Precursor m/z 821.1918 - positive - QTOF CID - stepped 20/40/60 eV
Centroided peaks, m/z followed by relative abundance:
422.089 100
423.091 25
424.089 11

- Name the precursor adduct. [2M+Na]+
- Which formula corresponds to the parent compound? C18H17N5O4S
